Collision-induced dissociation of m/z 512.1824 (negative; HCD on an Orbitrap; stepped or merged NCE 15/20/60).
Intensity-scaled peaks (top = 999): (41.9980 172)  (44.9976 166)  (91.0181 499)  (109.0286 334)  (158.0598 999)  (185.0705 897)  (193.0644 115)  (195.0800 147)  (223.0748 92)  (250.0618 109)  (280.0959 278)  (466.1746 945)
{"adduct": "[M+HCOO]-", "neutral_mass": "467.1845", "formula": "C28H25N3O4", "precursor_ion": "C29H26N3O6-", "fragments": "44.9976 CHO2-, 41.9980 CNO-", "groups": "amide, lactam, benzene ring, indole", "smiles": "CN1C(=O)c2ccccc2C(C(=O)NCCc2c[nH]c3ccccc23)C1c1ccc2c(c1)OCO2"}
